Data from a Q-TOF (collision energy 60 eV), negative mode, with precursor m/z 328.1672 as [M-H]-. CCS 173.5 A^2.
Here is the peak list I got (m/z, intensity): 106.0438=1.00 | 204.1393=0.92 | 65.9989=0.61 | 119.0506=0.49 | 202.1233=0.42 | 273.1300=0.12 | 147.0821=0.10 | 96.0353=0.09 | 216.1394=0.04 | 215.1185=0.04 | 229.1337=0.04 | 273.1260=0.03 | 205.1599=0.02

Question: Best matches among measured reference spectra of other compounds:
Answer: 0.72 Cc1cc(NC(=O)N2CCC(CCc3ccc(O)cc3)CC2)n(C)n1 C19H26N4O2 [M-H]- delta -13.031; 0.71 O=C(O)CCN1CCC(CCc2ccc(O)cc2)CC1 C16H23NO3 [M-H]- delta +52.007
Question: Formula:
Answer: C18H23N3O3
Question: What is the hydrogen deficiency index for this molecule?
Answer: 9
Question: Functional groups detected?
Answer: phenol, urea, benzene ring, piperidine
Question: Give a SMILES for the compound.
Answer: Cc1cc(NC(=O)N2CCC(CCc3ccc(O)cc3)CC2)on1
